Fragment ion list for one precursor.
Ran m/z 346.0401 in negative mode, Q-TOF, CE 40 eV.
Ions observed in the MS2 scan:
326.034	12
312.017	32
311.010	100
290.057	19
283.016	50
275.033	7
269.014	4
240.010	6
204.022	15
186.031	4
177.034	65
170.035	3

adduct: [M-H]-
formula: C16H11ClFN3O3
smiles: COc1ccc(Cl)cc1C(=O)Nc1cc2c(=O)[nH]cnc2cc1F
